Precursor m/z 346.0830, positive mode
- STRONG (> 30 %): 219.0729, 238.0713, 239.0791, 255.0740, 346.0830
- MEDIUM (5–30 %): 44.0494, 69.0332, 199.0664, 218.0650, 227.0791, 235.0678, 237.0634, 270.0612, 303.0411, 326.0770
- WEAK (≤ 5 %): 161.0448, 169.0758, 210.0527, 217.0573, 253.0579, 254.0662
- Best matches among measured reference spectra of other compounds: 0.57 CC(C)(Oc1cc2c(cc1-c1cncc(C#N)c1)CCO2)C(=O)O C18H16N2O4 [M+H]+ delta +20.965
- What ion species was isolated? [M+H]+
- Formulas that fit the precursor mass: C14H14F3N3O2S (-0.5 ppm), C9H20N3O7PS (-0.7 ppm), C10H13FN7O4P (+1.9 ppm), C19H11N3O4 (+2.2 ppm), C18H16ClNO4 (-3.1 ppm); 48 CHNOPSFCl formulas within 5 ppm
- Composition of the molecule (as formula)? C14H14F3N3O2S
- Which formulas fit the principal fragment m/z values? 326.0770 C14H14F2N3O2S+, 239.0791 C12H10F3N2+, 219.0729 C12H9F2N2+
- Candidate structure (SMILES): CN(C)S(=O)(=O)c1ccc(Nc2cccc(C(F)(F)F)c2)nc1
- Instrument: Orbitrap ID-X
- Collision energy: NCE 45%
